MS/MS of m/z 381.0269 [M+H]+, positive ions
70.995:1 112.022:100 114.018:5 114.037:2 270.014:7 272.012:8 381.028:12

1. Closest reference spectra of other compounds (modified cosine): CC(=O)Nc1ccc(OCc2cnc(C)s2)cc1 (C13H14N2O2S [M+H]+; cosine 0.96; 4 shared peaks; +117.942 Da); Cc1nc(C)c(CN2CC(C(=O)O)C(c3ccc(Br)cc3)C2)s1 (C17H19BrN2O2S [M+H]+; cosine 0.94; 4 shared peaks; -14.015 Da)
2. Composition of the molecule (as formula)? C16H17BrN2O2S
3. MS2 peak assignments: 270.014 C11H13BrNO2+, 112.022 C5H6NS+
4. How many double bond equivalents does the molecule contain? 9
5. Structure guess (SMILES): Cc1ncc(CN2CC(C(=O)O)C(c3ccc(Br)cc3)C2)s1
6. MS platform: Bruker timsTOF Pro 2
7. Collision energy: 20 eV
8. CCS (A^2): 182.9
